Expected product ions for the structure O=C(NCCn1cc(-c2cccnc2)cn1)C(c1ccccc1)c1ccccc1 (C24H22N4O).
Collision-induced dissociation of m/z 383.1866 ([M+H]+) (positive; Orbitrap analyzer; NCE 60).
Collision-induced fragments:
238.1233=48
189.1133=22
167.0855=510
165.0699=38
159.0790=28
158.0711=65
152.0620=38
146.0711=1000
132.0805=47
118.0649=87
117.0571=48
91.0539=53
